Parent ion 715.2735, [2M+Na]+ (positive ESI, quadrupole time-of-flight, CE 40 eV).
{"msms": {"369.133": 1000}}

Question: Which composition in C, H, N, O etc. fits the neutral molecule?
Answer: C20H18N4O2
